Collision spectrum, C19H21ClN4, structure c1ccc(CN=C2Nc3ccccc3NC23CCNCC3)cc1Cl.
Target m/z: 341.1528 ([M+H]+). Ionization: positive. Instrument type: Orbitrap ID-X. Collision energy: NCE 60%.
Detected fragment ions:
108.0682:53[C6H8N2+] 119.0605:97[C7H7N2+] 125.0154:636[C7H6Cl+] 132.0684:43[C8H8N2+] 133.0762:419[C8H9N2+] 144.0810:351[C10H10N+] 145.0762:999[C9H9N2+] 146.0841:53[C9H10N2+] 156.0681:128[C10H8N2+] 156.0812:123[C11H10N+] 157.0762:59[C10H9N2+] 159.0921:84[C10H11N2+] 160.0871:209[C9H10N3+] 161.1076:180[C10H13N2+] 169.0765:48[C11H9N2+] 170.0716:63[C10H8N3+] 171.0920:588[C11H11N2+] 172.0871:63[C10H10N3+] 173.1078:127[C11H13N2+] 183.0922:168[C12H11N2+]
